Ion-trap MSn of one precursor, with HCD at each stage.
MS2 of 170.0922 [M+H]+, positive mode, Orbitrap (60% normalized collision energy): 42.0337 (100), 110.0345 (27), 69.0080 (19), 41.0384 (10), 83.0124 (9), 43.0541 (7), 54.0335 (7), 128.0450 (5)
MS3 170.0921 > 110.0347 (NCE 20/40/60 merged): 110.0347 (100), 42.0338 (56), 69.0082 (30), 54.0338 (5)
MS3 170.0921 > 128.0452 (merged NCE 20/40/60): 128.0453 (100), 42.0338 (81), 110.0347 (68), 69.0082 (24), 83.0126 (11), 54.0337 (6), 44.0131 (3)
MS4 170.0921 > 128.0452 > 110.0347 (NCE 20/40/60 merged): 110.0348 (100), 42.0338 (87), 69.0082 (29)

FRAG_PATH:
C7H12N3O2+ -(C3H8O)-> C4H4N3O+
C7H12N3O2+ -(C3H6)-> C4H6N3O2+ -(H2O)-> C4H4N3O+
- Empirical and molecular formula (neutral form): C7H11N3O2
- Predicted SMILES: Cc1c(C(=O)O)nnn1C(C)C
